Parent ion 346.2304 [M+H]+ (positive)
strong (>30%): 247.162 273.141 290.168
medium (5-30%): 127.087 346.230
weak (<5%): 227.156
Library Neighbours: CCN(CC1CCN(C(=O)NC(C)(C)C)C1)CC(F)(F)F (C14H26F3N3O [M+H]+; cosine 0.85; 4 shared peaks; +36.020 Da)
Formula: C17H29F2N3O2
Precursor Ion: C17H30F2N3O2+
Smiles: CC(C)(C)NC(=O)N1CCC(NC(=O)C2CCC(F)(F)CC2)CC1
Instrument: Bruker timsTOF Pro 2
Collision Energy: 20 eV
Ccs: 186.0
